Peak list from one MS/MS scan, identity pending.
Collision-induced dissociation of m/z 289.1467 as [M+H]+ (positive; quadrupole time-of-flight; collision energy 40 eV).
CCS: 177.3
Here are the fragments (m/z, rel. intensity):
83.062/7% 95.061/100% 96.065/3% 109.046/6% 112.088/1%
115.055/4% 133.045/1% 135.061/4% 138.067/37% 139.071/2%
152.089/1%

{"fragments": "138.067 C6H8N3O+; 109.046 C7H6F+; 83.062 C4H7N2+", "diagnostic_ions": "109.046 = fluorobenzyl", "formula": "C15H17FN4O", "rdbe": "9", "groups": "urea; benzene ring; pyrazole; aryl fluoride", "smiles": "Cn1cc(CNC(=O)NC2CC2c2ccc(F)cc2)cn1"}
